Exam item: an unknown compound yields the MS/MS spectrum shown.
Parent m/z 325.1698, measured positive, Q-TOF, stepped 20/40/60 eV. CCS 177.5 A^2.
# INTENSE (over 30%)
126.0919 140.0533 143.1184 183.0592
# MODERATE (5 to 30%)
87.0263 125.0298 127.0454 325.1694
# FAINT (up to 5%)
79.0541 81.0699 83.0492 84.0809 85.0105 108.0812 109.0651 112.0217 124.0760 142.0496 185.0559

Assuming [M+H]+, what neutral mass results? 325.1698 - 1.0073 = 324.1625 Da.
Considering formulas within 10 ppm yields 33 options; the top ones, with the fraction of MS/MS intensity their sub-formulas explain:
C15H24N4O2S +1.6 ppm, 97%
C12H25FN4O3S -1.9 ppm, 73%
C13H29N2O3PS -3.5 ppm, 73%
Formula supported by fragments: C15H24N4O2S, +1.6 ppm, RDBE 6.
Fragment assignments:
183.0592 C8H11N2OS+, loss of C7H14N2O
143.1184 C7H15N2O+, loss of C8H10N2OS
140.0533 C7H10NS+, loss of C8H15N3O2
126.0919 C7H12NO+, loss of C8H13N3OS
125.0298 C6H7NS+, loss of C9H18N3O2
Product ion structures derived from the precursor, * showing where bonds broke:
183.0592 *C(=O)NCCc1ncc(CC)s1
143.1184 *N1CCCC(CC(N)=O)C1
140.0533 *CCc1ncc(CC)s1
125.0298 *Cc1ncc(CC)s1
Conclusion: 3-(carbamoylmethyl)-N-[2-(5-ethyl-1,3-thiazol-2-yl)ethyl]piperidine-1-carboxamide, C15H24N4O2S, s1c(CC)cnc1CCNC(=O)N1CCCC(CC(N)=O)C1.
